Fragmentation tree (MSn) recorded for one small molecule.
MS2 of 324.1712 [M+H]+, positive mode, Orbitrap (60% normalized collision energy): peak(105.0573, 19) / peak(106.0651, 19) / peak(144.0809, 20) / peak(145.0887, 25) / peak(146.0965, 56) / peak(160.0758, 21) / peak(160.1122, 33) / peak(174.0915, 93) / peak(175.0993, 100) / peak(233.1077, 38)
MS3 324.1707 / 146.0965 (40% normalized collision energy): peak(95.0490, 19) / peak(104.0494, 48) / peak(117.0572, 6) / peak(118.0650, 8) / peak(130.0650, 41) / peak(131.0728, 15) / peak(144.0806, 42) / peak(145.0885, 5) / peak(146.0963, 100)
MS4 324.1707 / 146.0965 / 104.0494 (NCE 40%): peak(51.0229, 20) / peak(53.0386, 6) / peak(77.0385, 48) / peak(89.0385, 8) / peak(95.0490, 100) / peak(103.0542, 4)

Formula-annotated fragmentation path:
C19H22N3O2+, minus C9H10N2O2 gives C10H12N+, minus C3H6 gives C7H6N+
Which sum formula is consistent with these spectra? C19H21N3O2
Predicted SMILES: Cc1ccc(NC2CCCN(c3ccccc3)C2=O)cc1C(N)=O
